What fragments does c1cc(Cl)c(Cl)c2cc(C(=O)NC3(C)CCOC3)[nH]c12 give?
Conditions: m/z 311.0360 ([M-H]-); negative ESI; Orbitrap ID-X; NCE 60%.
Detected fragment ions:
41.9981 54 CNO-
147.9953 480 C8H3ClN-
183.9719 999 C8H4Cl2N-
